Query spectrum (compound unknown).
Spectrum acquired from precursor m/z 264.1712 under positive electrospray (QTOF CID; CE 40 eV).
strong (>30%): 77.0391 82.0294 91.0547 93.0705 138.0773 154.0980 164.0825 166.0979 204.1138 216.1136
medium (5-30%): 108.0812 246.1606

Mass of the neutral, [M+H]+ basis: 264.1712 - 1.0073 = 263.1639 Da
Formula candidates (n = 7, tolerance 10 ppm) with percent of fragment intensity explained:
C14H21N3O2 +2.1 ppm, 85%
C9H22ClN7 +5.3 ppm, 39%
C7H18FN9O +7.9 ppm, 68%
With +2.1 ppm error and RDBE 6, C14H21N3O2 fits the fragments better than the alternatives.
Fragment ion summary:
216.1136 C12H14N3O+, loss of C2H8O
204.1138 C11H14N3O+, loss of C3H8O
166.0979 C8H12N3O+, loss of C6H10O
154.0980 C7H12N3O+, loss of C7H10O
138.0773 C7H10N2O+, loss of C7H12NO
91.0547 C7H7+, loss of C7H15N3O2
77.0391 C6H5+, loss of C8H17N3O2
Matched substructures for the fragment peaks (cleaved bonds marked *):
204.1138 *C1(*)CCN(c2nc(C)nc(OC)c2C)C1
154.0980 *N(*)c1nc(C)nc(OC)c1C
138.0773 *c1nc(C)nc(OC)c1C
Best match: COc1nc(C)nc(N2CCC(O)(C3CC3)C2)c1C [C14H21N3O2]
